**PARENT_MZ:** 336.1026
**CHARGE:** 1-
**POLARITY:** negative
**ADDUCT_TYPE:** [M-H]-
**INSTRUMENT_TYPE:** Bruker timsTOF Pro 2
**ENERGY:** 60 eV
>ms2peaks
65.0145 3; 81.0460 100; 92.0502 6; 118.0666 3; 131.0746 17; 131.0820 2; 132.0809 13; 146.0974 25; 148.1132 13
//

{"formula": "C15H19N3O4S", "smiles": "CCC(Cc1ccc(NS(=O)(=O)c2ccn(C)n2)cc1)C(=O)O", "name": "2-{[4-(1-methyl-1H-pyrazole-3-sulfonamido)phenyl]methyl}butanoic acid"}
